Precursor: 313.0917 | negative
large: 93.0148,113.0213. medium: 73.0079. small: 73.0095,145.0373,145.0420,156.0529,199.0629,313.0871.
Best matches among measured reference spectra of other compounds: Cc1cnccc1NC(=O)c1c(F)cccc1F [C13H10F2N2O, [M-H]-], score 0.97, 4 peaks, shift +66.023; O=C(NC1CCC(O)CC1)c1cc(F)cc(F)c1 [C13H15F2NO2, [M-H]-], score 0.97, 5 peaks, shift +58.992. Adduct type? [M-H]-. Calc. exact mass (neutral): 314.0979. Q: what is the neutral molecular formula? C16H12F2N4O. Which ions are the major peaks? 113.0213 C6H3F2-, 93.0148 C6H2F-, 73.0079 C6H-. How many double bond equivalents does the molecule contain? 12. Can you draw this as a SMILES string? Cn1cnnc1-c1ccccc1NC(=O)c1cc(F)ccc1F. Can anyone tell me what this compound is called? 2,5-difluoro-N-[2-(4-methyl-4H-1,2,4-triazol-3-yl)phenyl]benzamide. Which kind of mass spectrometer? Bruker timsTOF Pro 2. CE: 40 eV. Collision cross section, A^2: 168.7.
